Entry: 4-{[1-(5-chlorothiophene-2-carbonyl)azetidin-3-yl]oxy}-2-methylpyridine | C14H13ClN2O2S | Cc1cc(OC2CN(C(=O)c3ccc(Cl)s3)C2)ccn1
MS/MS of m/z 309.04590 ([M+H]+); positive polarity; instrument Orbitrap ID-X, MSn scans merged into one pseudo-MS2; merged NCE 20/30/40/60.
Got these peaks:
# TALL [>30%]
199.99331 [C8H7ClNOS+], 144.95087 [C5H2ClOS+], 72.98387
# MEDIUM [5-30%]
309.04642 [C14H14ClN2O2S+], 169.98270 [C7H5ClNS+], 157.98274 [C6H5ClNS+], 143.96696 [C5H3ClNS+], 130.97162, 116.95600 [C4H2ClS+]
# SHORT [<5%]
254.00386, 110.06006 [C6H8NO+], 108.99803 [C5H3NS+], 81.98713 [C4H2S+]
